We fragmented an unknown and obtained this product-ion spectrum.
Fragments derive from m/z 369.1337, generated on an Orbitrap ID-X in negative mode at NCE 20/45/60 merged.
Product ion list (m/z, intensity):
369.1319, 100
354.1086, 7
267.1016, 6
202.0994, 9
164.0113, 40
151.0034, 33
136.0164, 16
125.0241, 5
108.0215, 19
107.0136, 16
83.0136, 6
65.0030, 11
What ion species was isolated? [M-H]-. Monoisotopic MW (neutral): 370.1416. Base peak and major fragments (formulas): 164.0113 C8H4O4-; 151.0034 C7H3O4-; 108.0215 C6H4O2-. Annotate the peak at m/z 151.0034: C7H3O4-. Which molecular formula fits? C21H22O6. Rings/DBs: 11. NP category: Shikimates and Phenylpropanoids; Isoflavonoids. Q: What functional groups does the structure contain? ketone; phenol; methoxy; benzene ring; prenyl. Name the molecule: 5'-Prenylhomoeriodictyol. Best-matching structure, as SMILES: COc1cc(C2CC(=O)c3c(O)cc(O)cc3O2)cc(CC=C(C)C)c1O.
